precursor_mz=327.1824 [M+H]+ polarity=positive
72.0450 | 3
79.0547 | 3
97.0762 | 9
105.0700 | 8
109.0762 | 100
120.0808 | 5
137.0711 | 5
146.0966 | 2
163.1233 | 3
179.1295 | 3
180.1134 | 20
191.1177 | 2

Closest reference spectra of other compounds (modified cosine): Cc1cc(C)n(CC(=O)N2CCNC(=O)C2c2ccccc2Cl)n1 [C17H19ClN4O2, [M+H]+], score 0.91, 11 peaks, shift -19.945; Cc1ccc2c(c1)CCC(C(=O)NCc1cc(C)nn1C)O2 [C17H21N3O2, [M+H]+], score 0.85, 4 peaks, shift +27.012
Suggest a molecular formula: C18H22N4O2
Major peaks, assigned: 180.1134 C9H14N3O+; 163.1233 C10H15N2+; 137.0711 C7H9N2O+; 120.0808 C8H10N+; 109.0762 C6H9N2+; 105.0700 C8H9+; 97.0762 C5H9N2+; 72.0450 C3H6NO+
Name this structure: 4-[2-(3,5-dimethyl-1H-pyrazol-1-yl)acetyl]-3-(3-methylphenyl)piperazin-2-one
Proposed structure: c1cc(C)cc(C2C(=O)NCCN2C(=O)Cn2nc(C)cc2C)c1
Instrument: Bruker timsTOF Pro 2
CE: 40 eV
